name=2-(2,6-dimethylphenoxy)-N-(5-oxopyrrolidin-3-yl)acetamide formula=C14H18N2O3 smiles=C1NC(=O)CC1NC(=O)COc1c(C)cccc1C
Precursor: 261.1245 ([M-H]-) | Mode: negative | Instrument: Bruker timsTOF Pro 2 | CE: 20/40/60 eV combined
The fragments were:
HIGH: 121.066
MID: 178.088 / 203.118 / 120.081
LOW: 261.125 / 120.058
